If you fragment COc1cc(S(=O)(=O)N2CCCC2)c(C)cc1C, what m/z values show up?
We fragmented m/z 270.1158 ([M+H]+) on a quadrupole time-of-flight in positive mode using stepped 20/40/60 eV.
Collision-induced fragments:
270.117 (19) "C13H20NO3S+"
199.043 (14) "C9H11O3S+"
153.092 (3)
135.082 (100) "C9H11O+"
120.058 (8) "C8H8O+"
105.071 (13) "C8H9+"
103.055 (12) "C8H7+"
91.055 (31) "C7H7+"
79.055 (8)
77.039 (12) "C6H5+"
70.066 (3) "C4H8N+"
